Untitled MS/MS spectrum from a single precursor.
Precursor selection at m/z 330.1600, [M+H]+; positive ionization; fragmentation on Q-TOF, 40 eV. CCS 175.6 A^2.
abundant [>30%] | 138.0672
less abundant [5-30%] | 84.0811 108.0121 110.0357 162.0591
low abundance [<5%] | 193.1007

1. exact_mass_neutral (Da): 329.1522
2. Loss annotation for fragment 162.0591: C7H12N4O
3. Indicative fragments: 84.0811 = tetrahydropyridinium (piperidine type)
4. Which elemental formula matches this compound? C13H23N5O3S
5. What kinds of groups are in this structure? sulfonamide; urea; piperidine; pyrazole
6. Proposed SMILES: CCn1cc(NC(=O)N(C)C2CCN(S(C)(=O)=O)CC2)cn1
